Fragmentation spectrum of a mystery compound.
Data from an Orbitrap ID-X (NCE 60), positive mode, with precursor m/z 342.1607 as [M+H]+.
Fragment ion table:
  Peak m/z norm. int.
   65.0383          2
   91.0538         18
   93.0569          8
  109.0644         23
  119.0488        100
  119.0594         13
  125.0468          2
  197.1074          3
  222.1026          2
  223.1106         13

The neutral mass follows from [M+H]+ as 342.1607 - 1.0073 = 341.1534 Da.
25 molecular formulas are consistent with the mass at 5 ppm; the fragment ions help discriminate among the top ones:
C19H20FN3O2 -1.6 ppm, 93%
C22H19N3O +1.8 ppm, 92%
C12H17F2N9O +3.0 ppm, 92%
Tie-break: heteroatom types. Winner C22H19N3O (+1.8 ppm, RDBE 15); runner-up C19H20FN3O2 needs more element kinds.
Candidate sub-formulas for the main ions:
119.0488 C8H7O+, loss of C14H13N3
93.0569 C6H7N+, loss of C16H13N2O
91.0538 C7H7+, loss of C15H13N3O
Parts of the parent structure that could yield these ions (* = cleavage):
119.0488 *C(=O)c1cccc(C)c1
91.0538 *c1cccc(C)c1
Record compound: 3-methyl-N-{7-methyl-2-phenylimidazo[1,2-a]pyridin-3-yl}benzamide [C22H19N3O] Cc1cccc(C(=O)Nc2c(-c3ccccc3)nc3cc(C)ccn23)c1
